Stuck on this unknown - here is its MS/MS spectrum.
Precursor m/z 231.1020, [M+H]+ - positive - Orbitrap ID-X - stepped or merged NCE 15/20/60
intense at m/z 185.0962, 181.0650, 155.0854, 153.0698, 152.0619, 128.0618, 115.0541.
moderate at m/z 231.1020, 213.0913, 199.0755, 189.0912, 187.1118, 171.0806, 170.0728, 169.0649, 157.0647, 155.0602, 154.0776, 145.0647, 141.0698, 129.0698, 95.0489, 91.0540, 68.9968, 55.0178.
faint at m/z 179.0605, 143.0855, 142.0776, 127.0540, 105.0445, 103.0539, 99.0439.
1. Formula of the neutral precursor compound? C14H14O3
2. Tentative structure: COC1=CC(=O)OC(C=Cc2ccccc2)C1
3. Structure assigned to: Kawain
4. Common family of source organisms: Piperaceae
